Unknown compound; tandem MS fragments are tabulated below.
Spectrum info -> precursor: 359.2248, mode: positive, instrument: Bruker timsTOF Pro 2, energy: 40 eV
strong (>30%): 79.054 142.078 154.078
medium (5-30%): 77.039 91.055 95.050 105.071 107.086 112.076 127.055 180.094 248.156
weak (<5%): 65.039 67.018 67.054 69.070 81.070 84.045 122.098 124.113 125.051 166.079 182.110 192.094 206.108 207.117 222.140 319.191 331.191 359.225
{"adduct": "[M+H]+", "neutral_mass": "358.2169", "precursor_ion": "C20H28FN4O+", "fragments": "248.156 C14H19FN3+, 154.078 C7H9FN3+, 142.078 C6H9FN3+, 112.076 C6H10NO+, 79.054 C6H7+", "formula": "C20H27FN4O", "rdbe": "9", "groups": "amide, aniline nitrogen, pyrimidine, aryl fluoride", "smiles": "CCc1ncnc(NCC2CC3(C2)CC(NC(=O)C2CC24CC4)C3)c1F"}
